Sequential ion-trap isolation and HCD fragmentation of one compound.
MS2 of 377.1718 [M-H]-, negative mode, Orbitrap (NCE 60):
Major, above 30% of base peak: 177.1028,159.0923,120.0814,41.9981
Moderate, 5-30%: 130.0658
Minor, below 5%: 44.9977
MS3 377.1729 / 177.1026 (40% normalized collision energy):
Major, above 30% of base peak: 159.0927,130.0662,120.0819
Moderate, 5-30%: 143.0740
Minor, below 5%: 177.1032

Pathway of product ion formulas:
C20H21N6O2-, minus C10H8N4O gives C10H13N2O-
Give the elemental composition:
C20H22N6O2
Compound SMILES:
c1cncn1-c1cc(CNC(=O)NCC(=O)Nc2c(C)cccc2C)ccn1
